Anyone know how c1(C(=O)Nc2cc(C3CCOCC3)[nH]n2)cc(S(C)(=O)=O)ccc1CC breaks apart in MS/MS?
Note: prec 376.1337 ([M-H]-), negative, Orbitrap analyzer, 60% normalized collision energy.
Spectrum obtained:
mz[63.962] = 38 [O2S-]
mz[78.985] = 113 [CH3O2S-]
mz[134.036] = 21 [C6H4N3O-]
mz[147.043] = 74 [C7H5N3O-]
mz[155.017] = 277 [C7H7O2S-]
mz[162.067] = 993 [C8H8N3O-]
mz[174.067] = 220 [C9H8N3O-]
mz[192.077] = 999 [C9H10N3O2-]
mz[240.114] = 162 [C14H14N3O-]
